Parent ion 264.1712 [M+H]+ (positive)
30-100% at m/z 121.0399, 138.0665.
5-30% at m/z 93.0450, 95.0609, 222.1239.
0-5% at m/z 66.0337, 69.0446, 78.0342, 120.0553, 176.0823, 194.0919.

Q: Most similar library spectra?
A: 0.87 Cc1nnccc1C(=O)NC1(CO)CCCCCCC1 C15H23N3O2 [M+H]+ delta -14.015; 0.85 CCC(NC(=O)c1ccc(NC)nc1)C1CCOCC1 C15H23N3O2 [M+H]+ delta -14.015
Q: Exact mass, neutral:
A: 263.1634
Q: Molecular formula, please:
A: C14H21N3O2
Q: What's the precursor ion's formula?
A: C14H22N3O2+
Q: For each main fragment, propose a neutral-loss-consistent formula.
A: 222.1239 C11H16N3O2+; 138.0665 C6H8N3O+; 121.0399 C6H5N2O+; 95.0609 C5H7N2+; 93.0450 C5H5N2+
Q: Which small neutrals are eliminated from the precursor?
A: C3H6 (propene) to 222.1239
Q: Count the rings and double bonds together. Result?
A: 6
Q: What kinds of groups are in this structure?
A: amide; pyridine
Q: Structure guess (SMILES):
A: CC(C)Nc1ccc(C(=O)NC2(C)CCOC2)cn1
Q: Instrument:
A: Bruker timsTOF Pro 2
Q: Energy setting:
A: 40 eV
Q: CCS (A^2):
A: 172.1
